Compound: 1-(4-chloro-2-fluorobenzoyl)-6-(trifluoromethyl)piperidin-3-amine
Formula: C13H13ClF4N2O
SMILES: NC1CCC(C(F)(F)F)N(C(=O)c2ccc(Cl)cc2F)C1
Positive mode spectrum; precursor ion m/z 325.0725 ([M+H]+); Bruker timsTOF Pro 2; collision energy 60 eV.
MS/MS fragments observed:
strong (>30%): 128.991 156.986
medium (5-30%): 108.984
weak (<5%): 74.015
